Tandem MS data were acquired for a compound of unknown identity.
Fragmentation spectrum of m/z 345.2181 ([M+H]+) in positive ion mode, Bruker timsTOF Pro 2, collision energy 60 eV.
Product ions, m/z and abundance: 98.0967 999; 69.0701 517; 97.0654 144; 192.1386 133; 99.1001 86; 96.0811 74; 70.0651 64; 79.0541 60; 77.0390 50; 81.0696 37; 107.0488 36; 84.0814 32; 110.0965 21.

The [M+H]+ assignment implies a neutral mass of 345.2181 - 1.0073 = 344.2108 Da.
Elemental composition C20H28N2O3 (+2.4 ppm, RDBE 8), picked from 26 formulas within 10 ppm.
Fragment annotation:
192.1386 C12H18NO+, loss of C8H11NO2
98.0967 C6H12N+, loss of C14H17NO3
97.0654 C6H9O+, loss of C14H20N2O2
96.0811 C6H10N+, loss of C14H19NO3
79.0541 C6H7+, loss of C14H22N2O3
70.0651 C4H8N+, loss of C16H21NO3
69.0701 C5H9+, loss of C15H20N2O3
Candidate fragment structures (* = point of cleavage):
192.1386 *N1CCC(COc2ccccc2)CC1
98.0967 *CC1CCN(*)CC1
97.0654 *C(=O)C1CCCC1
96.0811 *CC1CCN(*)CC1
Identified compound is N-{2-oxo-2-[4-(phenoxymethyl)piperidin-1-yl]ethyl}cyclopentanecarboxamide; C20H28N2O3; O=C(NCC(=O)N1CCC(COc2ccccc2)CC1)C1CCCC1
